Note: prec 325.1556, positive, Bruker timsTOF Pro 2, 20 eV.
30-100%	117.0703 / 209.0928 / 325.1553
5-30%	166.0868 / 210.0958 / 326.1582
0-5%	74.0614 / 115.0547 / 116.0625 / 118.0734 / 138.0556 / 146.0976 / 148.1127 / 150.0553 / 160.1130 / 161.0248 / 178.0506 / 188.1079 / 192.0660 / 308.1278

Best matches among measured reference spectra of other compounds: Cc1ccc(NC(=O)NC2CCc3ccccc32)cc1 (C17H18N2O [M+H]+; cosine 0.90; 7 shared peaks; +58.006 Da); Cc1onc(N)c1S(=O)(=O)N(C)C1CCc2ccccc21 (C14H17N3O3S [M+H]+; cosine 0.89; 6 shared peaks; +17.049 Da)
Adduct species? [M+H]+
Which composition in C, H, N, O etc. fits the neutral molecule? C19H20N2O3
Translate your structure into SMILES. CN(C(=O)COc1ccc(C(N)=O)cc1)C1Cc2ccccc2C1
